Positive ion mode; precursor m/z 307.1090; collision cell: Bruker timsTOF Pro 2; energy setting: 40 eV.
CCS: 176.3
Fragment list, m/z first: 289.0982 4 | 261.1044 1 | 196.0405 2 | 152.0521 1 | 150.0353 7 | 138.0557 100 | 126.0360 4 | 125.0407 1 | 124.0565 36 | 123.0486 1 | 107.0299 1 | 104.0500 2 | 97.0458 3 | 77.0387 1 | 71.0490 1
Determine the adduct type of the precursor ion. [M+H]+
Predicted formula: C15H15FN2O4
How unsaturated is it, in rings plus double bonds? 9
Detected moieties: carboxylic acid, amide, benzene ring, aryl fluoride
Proposed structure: CC(C)c1cc(C(=O)Nc2ccc(CC(=O)O)c(F)c2)no1
